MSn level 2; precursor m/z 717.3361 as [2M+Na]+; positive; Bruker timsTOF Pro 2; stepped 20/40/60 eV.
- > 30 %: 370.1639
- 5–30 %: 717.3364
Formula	C19H25NO5
